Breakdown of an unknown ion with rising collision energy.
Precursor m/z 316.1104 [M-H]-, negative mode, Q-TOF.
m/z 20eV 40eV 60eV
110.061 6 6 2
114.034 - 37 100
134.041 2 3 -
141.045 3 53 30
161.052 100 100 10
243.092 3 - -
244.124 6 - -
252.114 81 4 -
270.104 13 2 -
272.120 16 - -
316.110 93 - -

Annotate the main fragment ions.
272.120 C15H15FN3O-; 270.104 C15H13FN3O-; 252.114 C15H14N3O-; 161.052 C9H6FN2-; 141.045 C9H5N2-
Which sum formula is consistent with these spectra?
C16H16FN3O3
Identify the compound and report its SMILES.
O=C(O)C1CCCCN1C(=O)c1ccc(-n2cccn2)c(F)c1
